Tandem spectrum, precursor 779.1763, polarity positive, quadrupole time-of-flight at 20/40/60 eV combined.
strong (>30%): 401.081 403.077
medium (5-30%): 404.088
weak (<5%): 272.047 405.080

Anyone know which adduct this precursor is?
[2M+Na]+
Determine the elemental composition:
C17H19ClN4O2S
